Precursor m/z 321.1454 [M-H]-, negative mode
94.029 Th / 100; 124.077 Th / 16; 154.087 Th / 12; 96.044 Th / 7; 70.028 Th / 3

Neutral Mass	322.1529
Formula	C16H22N2O5
Groups	carboxylic acid, amide, pyridine
Name	3-[N-(oxan-4-yl)-3-(2-oxo-1,2-dihydropyridin-1-yl)propanamido]propanoic acid
Smiles	O=C(O)CCN(C(=O)CCn1ccccc1=O)C1CCOCC1
Instrument	Bruker timsTOF Pro 2
Collision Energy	60 eV
Ccs	187.9
